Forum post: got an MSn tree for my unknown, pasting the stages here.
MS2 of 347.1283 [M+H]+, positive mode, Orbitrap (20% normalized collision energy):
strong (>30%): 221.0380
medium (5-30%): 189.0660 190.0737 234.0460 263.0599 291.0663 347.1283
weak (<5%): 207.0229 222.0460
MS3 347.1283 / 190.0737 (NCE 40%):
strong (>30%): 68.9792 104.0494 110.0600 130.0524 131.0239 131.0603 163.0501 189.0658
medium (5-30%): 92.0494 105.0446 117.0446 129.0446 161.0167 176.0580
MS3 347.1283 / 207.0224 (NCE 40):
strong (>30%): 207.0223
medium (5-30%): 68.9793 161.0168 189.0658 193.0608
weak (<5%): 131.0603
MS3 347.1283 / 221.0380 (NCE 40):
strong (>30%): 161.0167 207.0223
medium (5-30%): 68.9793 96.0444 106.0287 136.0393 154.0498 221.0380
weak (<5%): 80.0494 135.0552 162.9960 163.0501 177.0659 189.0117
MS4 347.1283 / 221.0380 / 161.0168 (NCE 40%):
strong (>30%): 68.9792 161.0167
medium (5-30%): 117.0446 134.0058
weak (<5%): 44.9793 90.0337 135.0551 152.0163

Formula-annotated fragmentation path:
C15H19N6O2S+, minus C5H9N4S gives C10H10N2O2+
C15H19N6O2S+, minus C6H12N4 gives C9H7N2O2S+
C15H19N6O2S+, minus C5H10N4 gives C10H9N2O2S+, minus C2H4O2 gives C8H5N2S+
Question: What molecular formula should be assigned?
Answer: C15H18N6O2S
Question: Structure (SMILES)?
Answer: COC(=O)c1cccn2cc(CSc3nnnn3C(C)(C)C)nc12
